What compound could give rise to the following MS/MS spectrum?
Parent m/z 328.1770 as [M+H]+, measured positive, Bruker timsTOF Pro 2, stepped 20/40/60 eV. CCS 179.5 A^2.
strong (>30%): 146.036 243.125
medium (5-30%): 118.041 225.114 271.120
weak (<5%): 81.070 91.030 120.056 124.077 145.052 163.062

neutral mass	327.1695
formula	C17H21N5O2
rdbe	10
groups	amide; imidazole; pyrimidine
smiles	C=CCNC(=O)C1(NC(=O)c2cn3cccnc3n2)CCCCC1
name	N-{1-[(prop-2-en-1-yl)carbamoyl]cyclohexyl}imidazo[1,2-a]pyrimidine-2-carboxamide
